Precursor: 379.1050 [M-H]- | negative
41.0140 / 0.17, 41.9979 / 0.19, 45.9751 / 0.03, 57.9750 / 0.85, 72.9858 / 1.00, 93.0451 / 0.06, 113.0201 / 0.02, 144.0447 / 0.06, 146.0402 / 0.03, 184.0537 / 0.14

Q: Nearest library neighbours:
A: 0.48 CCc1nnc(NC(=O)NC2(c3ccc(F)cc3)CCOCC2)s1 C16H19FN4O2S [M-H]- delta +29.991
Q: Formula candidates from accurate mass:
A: C15H12F4N8 (+0.5 ppm), C17H18F2N4O2S (+1.1 ppm), C13H22Cl2N6O3 (-2.0 ppm); 71 CHNOPSFCl formulas within 5 ppm
Q: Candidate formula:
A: C17H18F2N4O2S
Q: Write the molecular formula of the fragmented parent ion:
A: C17H17F2N4O2S-
Q: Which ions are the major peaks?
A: 41.9979 CNO-, 41.0140 CHN2-
Q: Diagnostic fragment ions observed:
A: 41.9979 = cyanate
Q: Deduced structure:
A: O=C(Nc1nnc(C2CCOCC2)s1)NC1CC1c1c(F)cccc1F
Q: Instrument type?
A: Orbitrap ID-X
Q: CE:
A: NCE 60
